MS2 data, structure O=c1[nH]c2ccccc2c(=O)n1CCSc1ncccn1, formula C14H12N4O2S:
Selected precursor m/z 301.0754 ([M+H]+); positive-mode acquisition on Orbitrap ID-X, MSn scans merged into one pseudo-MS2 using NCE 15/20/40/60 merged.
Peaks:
strong (>30%): 90.0338 146.0235 [C8H4NO2+] 189.0659 [C10H9N2O2+]
medium (5-30%): 63.0229 64.0182 [C4H2N+] 301.0757 [C14H13N4O2S+]
weak (<5%): 81.0335 145.0395 [C8H5N2O+]
